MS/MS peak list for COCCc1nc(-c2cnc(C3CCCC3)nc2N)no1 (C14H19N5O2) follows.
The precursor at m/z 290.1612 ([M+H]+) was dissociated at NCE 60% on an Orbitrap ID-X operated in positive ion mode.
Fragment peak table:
{45.0336 / 4 | 55.0179 / 4 | 69.0699 / 5 | 136.0619 / 7 | 147.0666 / 4 | 148.0619 / 6 | 149.0697 / 11 | 162.0774 / 13 | 174.0777 / 5 | 175.0854 / 4 | 189.1136 / 31 | 204.1246 / 100 | 205.1086 / 44 | 216.1247 / 4 | 230.1038 / 6 | 258.1349 / 24}
